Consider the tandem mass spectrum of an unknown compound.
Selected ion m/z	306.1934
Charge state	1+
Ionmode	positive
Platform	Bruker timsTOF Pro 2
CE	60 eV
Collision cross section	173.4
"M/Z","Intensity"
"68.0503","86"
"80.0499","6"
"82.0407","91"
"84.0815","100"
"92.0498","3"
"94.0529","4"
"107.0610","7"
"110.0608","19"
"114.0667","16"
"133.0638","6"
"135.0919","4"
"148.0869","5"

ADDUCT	[M+H]+
FORMULA	C15H23N5O2
SMILES	C(c1c(C)noc1C)N1CCCCC1c1nc(COC)n[nH]1
